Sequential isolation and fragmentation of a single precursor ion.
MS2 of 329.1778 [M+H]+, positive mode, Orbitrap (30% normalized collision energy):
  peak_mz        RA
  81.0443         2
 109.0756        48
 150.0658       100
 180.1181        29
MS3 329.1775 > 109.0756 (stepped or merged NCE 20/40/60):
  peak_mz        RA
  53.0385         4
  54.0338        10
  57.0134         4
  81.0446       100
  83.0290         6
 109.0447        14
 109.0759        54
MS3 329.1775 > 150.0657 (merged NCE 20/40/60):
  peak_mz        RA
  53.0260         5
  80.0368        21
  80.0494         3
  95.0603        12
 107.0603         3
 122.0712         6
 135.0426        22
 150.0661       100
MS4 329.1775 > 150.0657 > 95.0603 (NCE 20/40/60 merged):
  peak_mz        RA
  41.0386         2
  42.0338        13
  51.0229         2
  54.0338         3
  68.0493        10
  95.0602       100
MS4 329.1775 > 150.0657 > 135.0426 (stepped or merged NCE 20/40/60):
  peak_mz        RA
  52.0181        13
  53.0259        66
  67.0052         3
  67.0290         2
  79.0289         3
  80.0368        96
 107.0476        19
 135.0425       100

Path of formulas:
C18H22FN4O+ -(C12H13FN2O)-> C6H9N2+
C18H22FN4O+ -(C11H14FN)-> C7H8N3O+ -(C2HNO)-> C5H7N2+
C18H22FN4O+ -(C11H14FN)-> C7H8N3O+ -(CH3)-> C6H5N3O+
1. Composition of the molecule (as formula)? C18H21FN4O
2. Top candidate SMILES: CCc1ncc(NC(=O)N2CCC(Cc3ccc(F)cc3)C2)cn1
